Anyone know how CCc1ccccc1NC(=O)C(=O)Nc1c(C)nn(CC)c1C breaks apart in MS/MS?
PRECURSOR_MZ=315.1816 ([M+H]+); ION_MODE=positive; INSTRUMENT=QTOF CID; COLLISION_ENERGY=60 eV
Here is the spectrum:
[69.0456,7],[95.0611,20] <C5H7N2+>,[96.0686,11] <C5H8N2+>,[110.0719,9] <C5H8N3+>,[121.0403,14] <C6H5N2O+>,[123.0436,10],[138.0669,100] <C6H8N3O+>,[166.0983,30] <C8H12N3O+>
